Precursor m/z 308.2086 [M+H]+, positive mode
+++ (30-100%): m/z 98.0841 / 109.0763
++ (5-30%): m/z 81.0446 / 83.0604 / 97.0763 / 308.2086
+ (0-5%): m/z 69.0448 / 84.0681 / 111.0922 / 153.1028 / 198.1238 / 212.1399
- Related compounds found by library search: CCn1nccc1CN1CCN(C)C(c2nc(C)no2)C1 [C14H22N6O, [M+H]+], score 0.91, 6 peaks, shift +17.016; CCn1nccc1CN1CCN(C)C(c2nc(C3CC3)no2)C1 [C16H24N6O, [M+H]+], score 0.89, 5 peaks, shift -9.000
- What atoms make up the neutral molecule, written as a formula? C15H25N5O2
- Groups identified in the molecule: amide, tertiary amine, piperazine, imidazole
- Structural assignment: CCn1cncc1CN1CCN(C2(C(N)=O)CCOC2)CC1
- MS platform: Bruker timsTOF Pro 2
- Energy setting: 20/40/60 eV combined
- CCS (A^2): 178.3
